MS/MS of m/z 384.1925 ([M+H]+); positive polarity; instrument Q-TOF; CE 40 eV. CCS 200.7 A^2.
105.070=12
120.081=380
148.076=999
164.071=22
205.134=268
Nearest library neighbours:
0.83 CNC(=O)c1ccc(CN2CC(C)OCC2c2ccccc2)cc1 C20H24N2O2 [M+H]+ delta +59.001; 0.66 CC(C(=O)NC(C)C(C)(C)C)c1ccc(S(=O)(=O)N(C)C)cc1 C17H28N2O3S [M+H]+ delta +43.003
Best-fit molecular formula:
C21H25N3O4
Which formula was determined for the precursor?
C21H26N3O4+
Give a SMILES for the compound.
CNC(=O)c1ccc(CN(C)C(C)C(=O)Nc2ccc3c(c2)OCCO3)cc1
